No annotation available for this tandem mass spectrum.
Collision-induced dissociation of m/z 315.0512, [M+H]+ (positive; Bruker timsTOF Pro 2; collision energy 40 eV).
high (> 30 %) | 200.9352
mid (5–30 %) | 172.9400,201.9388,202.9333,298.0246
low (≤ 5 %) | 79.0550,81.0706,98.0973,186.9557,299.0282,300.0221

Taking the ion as [M+H]+, the neutral mass is 315.0512 - 1.0073 = 314.0439 Da.
Elemental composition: C13H16BrFN2O, +2.9 ppm, RDBE 6.
The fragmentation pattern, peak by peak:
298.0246 C13H14BrFNO+, loss of ammonia (H3N)
200.9352 C7H3BrFO+, loss of C6H14N2
172.9400 C6H3BrF+, loss of C7H14N2O
98.0973 C6H12N+, loss of C7H5BrFNO
Conclusion: 1-[1-(2-bromo-4-fluorobenzoyl)piperidin-2-yl]methanamine, C13H16BrFN2O, NCC1CCCCN1C(=O)c1ccc(F)cc1Br.
